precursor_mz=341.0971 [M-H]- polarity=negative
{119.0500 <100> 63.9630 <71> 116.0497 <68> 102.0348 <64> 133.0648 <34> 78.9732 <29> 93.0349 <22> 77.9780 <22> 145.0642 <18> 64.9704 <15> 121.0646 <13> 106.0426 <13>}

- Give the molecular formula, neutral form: C18H18N2O3S
- Output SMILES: CC1c2ccccc2OC1CNS(=O)(=O)Cc1cccc(C#N)c1
- MS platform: Bruker timsTOF Pro 2
- Which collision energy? 60 eV
- Collision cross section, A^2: 183.7
